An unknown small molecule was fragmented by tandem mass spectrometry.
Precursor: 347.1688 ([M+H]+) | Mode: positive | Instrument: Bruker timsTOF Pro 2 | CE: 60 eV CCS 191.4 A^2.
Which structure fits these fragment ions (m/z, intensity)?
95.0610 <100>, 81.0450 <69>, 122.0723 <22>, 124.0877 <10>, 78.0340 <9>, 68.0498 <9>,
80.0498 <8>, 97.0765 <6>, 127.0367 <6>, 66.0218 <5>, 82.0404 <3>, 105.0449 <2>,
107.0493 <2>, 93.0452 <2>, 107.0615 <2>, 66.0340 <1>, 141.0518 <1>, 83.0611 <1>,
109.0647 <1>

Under [M+H]+, neutral M equals 347.1688 - 1.0073 = 346.1615 Da.
55 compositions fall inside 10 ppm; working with C18H20F2N4O (+2.9 ppm; RDBE 10).
Product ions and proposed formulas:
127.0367 C7H5F2+, loss of C11H16N4O
80.0498 C5H6N+, loss of C13H15F2N3O
78.0340 C5H4N+, loss of C13H17F2N3O
68.0498 C4H6N+, loss of C14H15F2N3O
Structural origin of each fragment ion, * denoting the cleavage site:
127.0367 *C(*)c1ccc(F)c(F)c1
80.0498 *C1CCN(*)CC1
Note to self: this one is CNc1nc(C)cc(C(=O)N2CCC(c3ccc(F)c(F)c3)CC2)n1, C18H20F2N4O.
